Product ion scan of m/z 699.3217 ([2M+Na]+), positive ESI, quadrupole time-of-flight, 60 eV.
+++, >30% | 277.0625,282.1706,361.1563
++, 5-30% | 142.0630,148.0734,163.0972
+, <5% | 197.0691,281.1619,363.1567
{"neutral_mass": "338.1664", "formula": "C17H26N2O3S", "fragments": "148.0734 C7H11NNaO+; 142.0630 C8H9NNa+", "groups": "amide; aniline nitrogen; sulfonamide; benzene ring", "smiles": "Cc1ccccc1N(CC(=O)N1CC(C)(C)C1(C)C)S(C)(=O)=O"}
